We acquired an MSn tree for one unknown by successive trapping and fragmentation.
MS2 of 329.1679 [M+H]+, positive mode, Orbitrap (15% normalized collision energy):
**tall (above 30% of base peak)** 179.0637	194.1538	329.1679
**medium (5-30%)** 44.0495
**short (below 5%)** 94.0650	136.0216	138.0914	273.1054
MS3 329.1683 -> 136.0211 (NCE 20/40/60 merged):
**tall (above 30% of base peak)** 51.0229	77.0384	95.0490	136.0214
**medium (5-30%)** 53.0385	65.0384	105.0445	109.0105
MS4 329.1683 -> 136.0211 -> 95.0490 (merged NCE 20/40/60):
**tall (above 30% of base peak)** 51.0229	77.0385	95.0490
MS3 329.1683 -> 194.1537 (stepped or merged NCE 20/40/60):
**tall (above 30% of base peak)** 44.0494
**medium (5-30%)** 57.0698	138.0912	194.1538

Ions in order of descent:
C19H25N2OS+ -(C12H19NO)-> C7H6NS+
C19H25N2OS+ -(C7H5NS)-> C12H20NO+
1. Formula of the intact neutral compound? C19H24N2OS
2. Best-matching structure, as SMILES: c1cc(OCCNC(=S)Nc2ccccc2)ccc1C(C)(C)C
